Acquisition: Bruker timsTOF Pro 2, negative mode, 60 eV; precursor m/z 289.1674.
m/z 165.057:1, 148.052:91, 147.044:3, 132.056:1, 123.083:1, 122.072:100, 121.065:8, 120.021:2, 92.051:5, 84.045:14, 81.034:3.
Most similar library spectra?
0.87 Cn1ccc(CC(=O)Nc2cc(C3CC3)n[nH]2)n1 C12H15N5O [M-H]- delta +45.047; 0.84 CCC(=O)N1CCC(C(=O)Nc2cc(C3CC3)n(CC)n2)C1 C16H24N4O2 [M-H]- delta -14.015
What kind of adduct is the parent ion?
[M-H]-
Suggest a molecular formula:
C15H22N4O2
Determine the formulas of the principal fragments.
148.052 C7H6N3O-; 122.072 C6H8N3-; 121.065 C8H9O-; 92.051 C6H6N-; 84.045 C4H6NO-; 81.034 C5H5O-
Structure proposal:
CC(C)C(C(=O)Nc1cc(C2CC2)n[nH]1)N1CCCC1=O
